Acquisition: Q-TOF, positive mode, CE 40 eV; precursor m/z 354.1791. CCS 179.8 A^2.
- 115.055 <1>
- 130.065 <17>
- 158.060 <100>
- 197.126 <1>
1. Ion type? [M+H]+
2. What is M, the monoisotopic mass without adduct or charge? 353.1715
3. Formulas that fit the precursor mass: C18H22F3N3O (+0.9 ppm), C12H27N5O5S (-4.2 ppm), C11H19F4N9 (+5.3 ppm), C14H27NO9 (+9.2 ppm); 45 CHNOPSFCl formulas within 10 ppm
4. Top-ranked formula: C18H22F3N3O
5. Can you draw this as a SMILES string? CC1(C)CN(CC(F)(F)F)CCN1Cc1cc2ccccc2[nH]c1=O
